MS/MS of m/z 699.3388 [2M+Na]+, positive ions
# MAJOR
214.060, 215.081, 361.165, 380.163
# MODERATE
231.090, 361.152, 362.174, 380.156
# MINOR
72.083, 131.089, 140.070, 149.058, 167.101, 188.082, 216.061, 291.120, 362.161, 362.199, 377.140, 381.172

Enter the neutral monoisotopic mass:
338.1743
Best-fit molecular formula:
C19H22N4O2
Precursor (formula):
C38H44N8NaO4+
Functional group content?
amide, urea, benzene ring, pyridine
SMILES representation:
C1CC1C(NC(=O)Nc1ccnc(C(=O)N(C)C)c1)c1ccccc1
Instrument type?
Bruker timsTOF Pro 2
Which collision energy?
60 eV
Collision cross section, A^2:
255.9
